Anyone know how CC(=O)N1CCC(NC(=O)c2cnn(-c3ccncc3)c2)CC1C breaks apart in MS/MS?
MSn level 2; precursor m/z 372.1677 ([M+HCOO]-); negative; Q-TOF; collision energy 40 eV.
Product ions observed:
326.164 13 [C17H20N5O2-], 299.152 12 [C16H19N4O2-], 284.151 13 [C15H18N5O-], 144.056 100 [C8H6N3-], 117.046 26, 93.047 30 [C5H5N2-]
